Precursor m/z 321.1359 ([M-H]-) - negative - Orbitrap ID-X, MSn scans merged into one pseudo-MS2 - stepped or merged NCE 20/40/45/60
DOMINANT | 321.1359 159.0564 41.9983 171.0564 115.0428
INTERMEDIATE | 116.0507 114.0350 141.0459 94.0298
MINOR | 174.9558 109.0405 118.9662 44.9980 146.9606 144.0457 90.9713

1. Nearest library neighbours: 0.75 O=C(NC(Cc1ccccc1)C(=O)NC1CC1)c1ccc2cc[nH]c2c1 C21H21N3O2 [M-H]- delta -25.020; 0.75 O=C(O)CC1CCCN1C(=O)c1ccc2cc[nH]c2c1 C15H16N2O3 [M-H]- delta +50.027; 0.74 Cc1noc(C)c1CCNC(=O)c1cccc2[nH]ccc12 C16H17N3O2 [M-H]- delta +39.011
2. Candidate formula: C18H18N4O2
3. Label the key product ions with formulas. 171.0564 C10H7N2O-, 159.0564 C9H7N2O-, 141.0459 C9H5N2-, 116.0507 C8H6N-, 115.0428 C8H5N-, 114.0350 C8H4N-, 94.0298 C5H4NO-, 41.9983 CNO-
4. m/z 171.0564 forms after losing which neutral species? C8H10N2O
5. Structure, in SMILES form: Cc1ccc(=O)n(CC2CN(C(=O)c3ccc4cc[nH]c4c3)C2)n1
